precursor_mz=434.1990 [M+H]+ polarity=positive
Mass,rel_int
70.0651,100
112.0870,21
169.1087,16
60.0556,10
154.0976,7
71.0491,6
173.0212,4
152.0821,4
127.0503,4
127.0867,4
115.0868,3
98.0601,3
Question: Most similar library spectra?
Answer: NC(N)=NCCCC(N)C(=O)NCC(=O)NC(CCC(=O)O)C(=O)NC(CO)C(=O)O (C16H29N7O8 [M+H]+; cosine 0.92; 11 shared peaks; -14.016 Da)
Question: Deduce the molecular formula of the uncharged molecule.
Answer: C15H27N7O8
Question: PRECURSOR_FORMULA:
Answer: C15H28N7O8+
Question: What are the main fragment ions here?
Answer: 169.1087 C7H13N4O+, 154.0976 C7H12N3O+, 112.0870 C5H10N3+, 70.0651 C4H8N+, 60.0556 CH6N3+
Question: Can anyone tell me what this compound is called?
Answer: Arg-gly-asp-ser
Question: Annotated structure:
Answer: NC(N)=NCCCC(N)C(=O)NCC(=O)NC(CC(=O)O)C(=O)NC(CO)C(=O)O
Question: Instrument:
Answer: Orbitrap ID-X
Question: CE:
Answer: NCE 60
